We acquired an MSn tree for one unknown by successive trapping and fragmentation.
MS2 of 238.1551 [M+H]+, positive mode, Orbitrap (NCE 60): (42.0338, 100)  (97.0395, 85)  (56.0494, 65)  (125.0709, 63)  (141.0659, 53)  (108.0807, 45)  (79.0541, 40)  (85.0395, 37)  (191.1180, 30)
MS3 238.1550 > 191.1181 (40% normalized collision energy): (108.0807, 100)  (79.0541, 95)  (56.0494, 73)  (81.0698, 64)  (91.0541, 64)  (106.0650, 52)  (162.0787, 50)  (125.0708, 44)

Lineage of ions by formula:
C12H20N3O2+ -(CH5NO)-> C11H15N2O+
FORMULA: C12H19N3O2
SMILES: CCn1cc2c(n1)C(O)CC1(CCNCC1)O2
